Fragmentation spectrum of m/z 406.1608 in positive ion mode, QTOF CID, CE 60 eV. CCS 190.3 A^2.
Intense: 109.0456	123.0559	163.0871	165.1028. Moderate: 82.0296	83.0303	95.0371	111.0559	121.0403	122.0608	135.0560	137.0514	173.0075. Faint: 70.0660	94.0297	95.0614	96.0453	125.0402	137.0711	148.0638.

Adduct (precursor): [M+H]+. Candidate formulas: C25H21F2NO2 (-1.3 ppm), C13H24FN9OS2 (+1.5 ppm), C20H24FN3O3S (+3.2 ppm), C15H24F5N3O2S (+6.4 ppm); 133 CHNOPSFCl formulas within 10 ppm. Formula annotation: C20H24FN3O3S. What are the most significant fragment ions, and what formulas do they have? 173.0075 C7H6FO2S+; 163.0871 C9H11N2O+; 109.0456 C7H6F+; 95.0371 C5H5NO+; 70.0660 C4H8N+. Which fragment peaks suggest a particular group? 109.0456 = fluorobenzyl, 70.0660 = pyrrolinium (proline/pyrrolidine immonium). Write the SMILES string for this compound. c1(N2CCCC2)ncccc1OC1CCN(S(=O)(=O)c2cc(C)ccc2F)C1.
